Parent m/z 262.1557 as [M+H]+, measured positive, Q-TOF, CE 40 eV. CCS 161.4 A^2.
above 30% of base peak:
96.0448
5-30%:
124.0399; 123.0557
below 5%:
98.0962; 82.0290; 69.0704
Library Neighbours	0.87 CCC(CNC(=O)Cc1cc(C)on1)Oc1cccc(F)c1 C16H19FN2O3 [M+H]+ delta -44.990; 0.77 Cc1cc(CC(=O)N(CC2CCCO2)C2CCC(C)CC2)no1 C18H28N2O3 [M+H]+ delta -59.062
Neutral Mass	261.1477
Candidate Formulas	C7H19N9S (0.0 ppm), C11H20FN3O3 (-1.7 ppm), C14H19N3O2 (+2.7 ppm), C9H19F4N3O (+7.7 ppm); 8 CHNOPSFCl formulas within 10 ppm
Formula	C14H19N3O2
Fragments	124.0399 C6H6NO2+; 123.0557 C6H7N2O+; 96.0448 C5H6NO+
Name	N-(2-cyanoethyl)-N-(cyclobutylmethyl)-2-(5-methyl-1,2-oxazol-3-yl)acetamide
Smiles	Cc1cc(CC(=O)N(CCC#N)CC2CCC2)no1
